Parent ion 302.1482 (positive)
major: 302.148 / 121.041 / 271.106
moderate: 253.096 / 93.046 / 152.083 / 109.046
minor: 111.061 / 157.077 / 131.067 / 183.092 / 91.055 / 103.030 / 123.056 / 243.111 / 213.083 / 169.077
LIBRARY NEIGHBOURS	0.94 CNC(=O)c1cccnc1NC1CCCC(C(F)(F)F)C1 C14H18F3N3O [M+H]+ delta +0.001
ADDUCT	[M+H]+
NEUTRAL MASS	301.1402
FORMULA	C14H18F3N3O
FRAGMENTS	271.106 C13H14F3N2O+; 253.096 C13H12F3N2+; 152.083 C7H10N3O+; 121.041 C6H5N2O+
GROUPS	amide, pyridine, trifluoromethyl
SMILES	CNC(=O)c1cccnc1NC1CCC(C(F)(F)F)CC1
INSTRUMENT	Bruker timsTOF Pro 2
COLLISION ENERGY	20/40/60 eV combined
CCS	167.4
